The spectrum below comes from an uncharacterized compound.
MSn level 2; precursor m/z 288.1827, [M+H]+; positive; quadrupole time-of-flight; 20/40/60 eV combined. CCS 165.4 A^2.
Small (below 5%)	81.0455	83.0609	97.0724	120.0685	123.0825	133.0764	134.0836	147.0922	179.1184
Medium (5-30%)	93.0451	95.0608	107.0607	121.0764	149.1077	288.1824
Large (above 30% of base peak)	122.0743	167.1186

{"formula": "C15H21N5O", "smiles": "Cc1cnc(NCC2CCCOC2c2nccn2C)nc1"}
